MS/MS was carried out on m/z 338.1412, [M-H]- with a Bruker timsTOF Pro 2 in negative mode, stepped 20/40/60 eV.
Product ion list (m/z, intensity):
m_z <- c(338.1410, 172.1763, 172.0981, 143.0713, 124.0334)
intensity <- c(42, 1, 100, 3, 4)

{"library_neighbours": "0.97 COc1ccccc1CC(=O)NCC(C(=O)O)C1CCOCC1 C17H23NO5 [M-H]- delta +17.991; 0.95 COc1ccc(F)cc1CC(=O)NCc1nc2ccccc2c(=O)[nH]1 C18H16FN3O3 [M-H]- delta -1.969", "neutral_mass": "339.1482", "candidate_formulas": "C17H22FNO5 (+0.8 ppm), C11H26N5O3PS (-2.7 ppm), C15H22ClN5O2 (+6.7 ppm), C12H20F3N5O3 (-9.9 ppm); 46 CHNOPSFCl formulas within 10 ppm", "formula": "C17H22FNO5", "fragments": "172.0981 C8H14NO3-; 143.0713 C7H11O3-; 124.0334 C7H5FO-", "rdbe": "7", "groups": "carboxylic acid, amide, methoxy, benzene ring, aryl fluoride", "smiles": "COc1ccc(CC(=O)NCC(C(=O)O)C2CCOCC2)cc1F"}
